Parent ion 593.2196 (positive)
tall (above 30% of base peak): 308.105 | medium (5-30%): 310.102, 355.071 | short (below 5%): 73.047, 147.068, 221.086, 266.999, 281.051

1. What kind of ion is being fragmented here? [2M+Na]+
2. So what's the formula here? C12H19N3O3S
3. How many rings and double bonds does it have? 5
4. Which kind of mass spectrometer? Bruker timsTOF Pro 2
5. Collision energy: 40 eV
6. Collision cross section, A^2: 229.6
